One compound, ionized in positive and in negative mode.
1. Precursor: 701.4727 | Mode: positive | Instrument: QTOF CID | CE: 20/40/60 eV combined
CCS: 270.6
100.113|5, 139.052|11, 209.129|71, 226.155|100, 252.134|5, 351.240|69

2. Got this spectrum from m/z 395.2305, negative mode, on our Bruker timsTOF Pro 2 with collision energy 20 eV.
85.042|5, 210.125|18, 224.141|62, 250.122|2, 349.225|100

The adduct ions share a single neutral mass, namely 350.2327 from 701.4727 as [2M+H]+; 350.2323 from 395.2305 as [M+HCOO]-.
FORMULA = C18H30N4O3
FRAGMENTS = from the [2M+H]+ precursor, 351.240 C18H31N4O3+; 252.134 C12H18N3O3+; 226.155 C11H20N3O2+; 209.129 C11H17N2O2+; 139.052 C6H7N2O2+
SMILES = CCC(CC)c1cc(C(=O)NCCNC(=O)NC2CCCCC2)on1
